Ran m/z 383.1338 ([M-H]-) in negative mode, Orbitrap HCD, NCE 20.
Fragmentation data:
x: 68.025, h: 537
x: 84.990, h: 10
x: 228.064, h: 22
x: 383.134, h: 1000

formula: C17H19F3N4O3
fragments: 68.025 C2H2N3-
smiles: O=C(CCn1ccnn1)NC1(c2cccc(OC(F)(F)F)c2)CCOCC1
